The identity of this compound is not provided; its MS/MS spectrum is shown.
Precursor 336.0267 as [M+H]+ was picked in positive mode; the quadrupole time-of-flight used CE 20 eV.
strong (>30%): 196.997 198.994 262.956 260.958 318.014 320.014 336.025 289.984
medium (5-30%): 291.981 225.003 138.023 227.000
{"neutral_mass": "335.0191", "precursor_ion": "C12H19BrNO3S+", "fragments": "318.014 C12H17BrNO2S+; 260.958 C9H10BrO2S+; 196.997 C9H10Br+", "neutral_losses": "H2O (water) to 318.014", "formula": "C12H18BrNO3S", "rdbe": "4", "groups": "alcohol; sulfonamide; benzene ring; aryl bromide", "smiles": "O=S(=O)(NCCCO)c1c(C)cc(C)c(Br)c1C"}
